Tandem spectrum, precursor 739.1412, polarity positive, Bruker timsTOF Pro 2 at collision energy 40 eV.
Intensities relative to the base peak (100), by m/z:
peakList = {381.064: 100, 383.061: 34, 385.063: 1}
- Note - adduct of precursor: [2M+Na]+
- Formula: C15H19ClN2O4S
